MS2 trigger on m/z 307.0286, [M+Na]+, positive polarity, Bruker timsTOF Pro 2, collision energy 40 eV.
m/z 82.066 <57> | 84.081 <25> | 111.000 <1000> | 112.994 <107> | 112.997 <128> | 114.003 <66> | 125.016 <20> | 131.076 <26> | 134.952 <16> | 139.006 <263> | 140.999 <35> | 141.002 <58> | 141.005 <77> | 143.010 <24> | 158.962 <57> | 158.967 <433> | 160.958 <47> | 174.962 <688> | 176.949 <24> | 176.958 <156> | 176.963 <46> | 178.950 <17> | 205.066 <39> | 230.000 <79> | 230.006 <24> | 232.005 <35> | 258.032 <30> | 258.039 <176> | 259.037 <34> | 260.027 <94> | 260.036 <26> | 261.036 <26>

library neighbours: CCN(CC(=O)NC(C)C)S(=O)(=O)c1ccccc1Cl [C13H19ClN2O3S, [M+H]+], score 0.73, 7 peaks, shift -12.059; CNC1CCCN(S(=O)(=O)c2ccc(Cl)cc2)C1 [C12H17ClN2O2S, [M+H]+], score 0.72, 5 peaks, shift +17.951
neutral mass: 284.0386
candidate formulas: C10H7ClF2N6 (+1.8 ppm), C12H13ClN2O2S (+2.7 ppm), C8H17N2O3PS2 (-8.6 ppm); 55 CHNOPSFCl formulas within 10 ppm
formula: C12H13ClN2O2S
precursor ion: C12H13ClN2NaO2S+
groups: nitrile; sulfonamide; benzene ring; aryl chloride
smiles: CN(C1(C#N)CCC1)S(=O)(=O)c1ccccc1Cl
